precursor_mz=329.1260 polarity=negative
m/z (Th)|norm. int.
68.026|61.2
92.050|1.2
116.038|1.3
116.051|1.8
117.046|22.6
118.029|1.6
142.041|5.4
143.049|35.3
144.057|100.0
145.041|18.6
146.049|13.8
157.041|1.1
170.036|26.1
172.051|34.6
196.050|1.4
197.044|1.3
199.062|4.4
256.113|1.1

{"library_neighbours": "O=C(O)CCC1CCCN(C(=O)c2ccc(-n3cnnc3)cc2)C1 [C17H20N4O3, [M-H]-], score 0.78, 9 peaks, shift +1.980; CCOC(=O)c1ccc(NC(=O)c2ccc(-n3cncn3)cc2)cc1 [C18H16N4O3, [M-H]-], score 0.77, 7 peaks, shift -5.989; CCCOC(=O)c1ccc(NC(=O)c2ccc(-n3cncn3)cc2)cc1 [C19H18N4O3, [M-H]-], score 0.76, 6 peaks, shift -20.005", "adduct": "[M-H]-", "candidate_formulas": "C13H27FO4S2 (-0.6 ppm), C16H18N4O4 (+1.4 ppm), C13H22ClF3N2O2 (+3.3 ppm), C11H18F4N4O3 (+5.4 ppm), C16H18F4N2O (-6.8 ppm); 55 CHNOPSFCl formulas within 10 ppm", "formula": "C16H18N4O4", "smiles": "O=C(O)CN(C(=O)c1ccc(-n2cncn2)cc1)C1CCOCC1", "instrument": "Bruker timsTOF Pro 2", "collision_energy": "60 eV", "ccs": "183.9"}
